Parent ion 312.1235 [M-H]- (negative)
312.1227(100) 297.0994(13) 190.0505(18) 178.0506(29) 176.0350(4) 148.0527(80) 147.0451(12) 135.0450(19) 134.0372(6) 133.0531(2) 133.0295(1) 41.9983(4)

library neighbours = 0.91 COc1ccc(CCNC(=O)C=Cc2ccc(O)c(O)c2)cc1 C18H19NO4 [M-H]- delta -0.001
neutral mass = 313.1314
formula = C18H19NO4
class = Benzenoids > Phenols > Methoxyphenols
smiles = c1(O)ccc(C=CC(=O)NCCc2ccc(O)cc2)cc1OC
name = N-trans-Feruloyltyramine
reported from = Piper nigrum, Tinospora crispa, among others
instrument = Orbitrap ID-X
collision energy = NCE 20/45/60 merged
